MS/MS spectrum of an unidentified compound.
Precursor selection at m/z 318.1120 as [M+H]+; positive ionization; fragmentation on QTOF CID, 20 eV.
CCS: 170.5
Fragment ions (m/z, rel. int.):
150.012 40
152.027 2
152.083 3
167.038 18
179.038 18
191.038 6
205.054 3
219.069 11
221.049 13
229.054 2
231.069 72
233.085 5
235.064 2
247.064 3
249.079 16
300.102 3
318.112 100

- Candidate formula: C15H16ClN5O
- SMILES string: N#Cc1cc(Cl)ccc1CN1CCC(O)(Cn2ccnn2)C1
